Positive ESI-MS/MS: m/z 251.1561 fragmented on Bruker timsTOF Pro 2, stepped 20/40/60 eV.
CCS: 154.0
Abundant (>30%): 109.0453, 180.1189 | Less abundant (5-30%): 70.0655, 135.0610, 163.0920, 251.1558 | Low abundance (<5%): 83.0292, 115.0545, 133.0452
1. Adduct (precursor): [M+H]+
2. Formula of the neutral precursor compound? C14H19FN2O
3. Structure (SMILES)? CC(N)C(=O)N1CCCC1Cc1cccc(F)c1
